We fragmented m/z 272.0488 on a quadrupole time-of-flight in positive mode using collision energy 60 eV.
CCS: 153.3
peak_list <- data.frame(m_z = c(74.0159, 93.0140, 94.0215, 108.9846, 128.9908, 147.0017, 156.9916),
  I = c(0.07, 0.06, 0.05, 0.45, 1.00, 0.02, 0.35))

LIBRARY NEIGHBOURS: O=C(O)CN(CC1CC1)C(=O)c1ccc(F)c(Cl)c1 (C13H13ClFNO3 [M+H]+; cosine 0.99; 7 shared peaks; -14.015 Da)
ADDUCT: [M+H]+
CANDIDATE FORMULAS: C12H11ClFNO3 (+1.4 ppm), C13H6F5N (-1.9 ppm), C8H10ClN7S (+3.1 ppm), C8H4F3N7O (-5.2 ppm), C12H14ClNO2S (-6.8 ppm); 32 CHNOPSFCl formulas within 10 ppm
FORMULA: C12H11ClFNO3
FRAGMENTS: 128.9908 C6H3ClF+; 94.0215 C6H3F+; 93.0140 C6H2F+
SMILES: O=C(O)C1CCN(C(=O)c2cccc(F)c2Cl)C1
